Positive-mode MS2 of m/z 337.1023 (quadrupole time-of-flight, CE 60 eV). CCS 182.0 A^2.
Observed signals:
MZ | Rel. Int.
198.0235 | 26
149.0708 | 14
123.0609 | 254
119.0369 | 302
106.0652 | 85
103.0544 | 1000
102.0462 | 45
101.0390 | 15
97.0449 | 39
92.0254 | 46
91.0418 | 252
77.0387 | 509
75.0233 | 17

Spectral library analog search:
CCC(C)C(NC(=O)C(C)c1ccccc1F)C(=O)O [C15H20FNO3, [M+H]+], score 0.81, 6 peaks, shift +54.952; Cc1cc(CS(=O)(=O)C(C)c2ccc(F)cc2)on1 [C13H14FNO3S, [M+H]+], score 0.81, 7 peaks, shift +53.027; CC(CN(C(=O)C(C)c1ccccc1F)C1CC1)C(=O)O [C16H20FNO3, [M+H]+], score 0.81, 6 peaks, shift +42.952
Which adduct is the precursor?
[M+H]+
Anyone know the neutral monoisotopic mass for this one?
336.0944
Which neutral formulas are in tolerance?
C16H17FN2O3S (+1.9 ppm), C13H15F3N2O5 (+5.1 ppm), C13H21FN2O3S2 (-8.2 ppm); 94 CHNOPSFCl formulas within 10 ppm
What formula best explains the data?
C16H17FN2O3S
What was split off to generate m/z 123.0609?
C8H10N2O3S
How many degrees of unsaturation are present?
9
Can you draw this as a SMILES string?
c1cccc(CCNC(=O)c2ccc(NS(C)(=O)=O)cc2)c1F
Best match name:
N-[2-(2-fluorophenyl)ethyl]-4-methanesulfonamidobenzamide
